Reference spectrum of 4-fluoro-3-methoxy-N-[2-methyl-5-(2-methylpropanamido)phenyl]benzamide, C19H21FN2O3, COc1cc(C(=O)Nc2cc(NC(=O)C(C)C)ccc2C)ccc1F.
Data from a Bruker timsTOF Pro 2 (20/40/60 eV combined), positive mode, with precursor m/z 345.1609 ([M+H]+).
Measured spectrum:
+ (0-5%): 257.1095 / 97.0451 / 243.0701 / 285.1041 | ++ (5-30%): 125.0402 / 327.1512 / 275.1200 / 95.0296 / 77.0394 / 149.0716 / 124.0763 / 110.0167 / 219.1134 / 106.0657 | +++ (30-100%): 345.1620 / 153.0357
Collision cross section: 187.0
